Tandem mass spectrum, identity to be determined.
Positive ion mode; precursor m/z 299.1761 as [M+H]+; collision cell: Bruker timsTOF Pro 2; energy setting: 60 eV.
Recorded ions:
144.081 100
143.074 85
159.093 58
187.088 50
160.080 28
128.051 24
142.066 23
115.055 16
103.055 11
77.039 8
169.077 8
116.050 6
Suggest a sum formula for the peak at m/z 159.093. C10H11N2+. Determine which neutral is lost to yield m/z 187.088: C7H12O. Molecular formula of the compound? C18H22N2O2. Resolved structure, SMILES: Cc1cc(C(=O)NC2CCCC2(C)CO)c2ccccc2n1. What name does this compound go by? N-[2-(hydroxymethyl)-2-methylcyclopentyl]-2-methylquinoline-4-carboxamide.
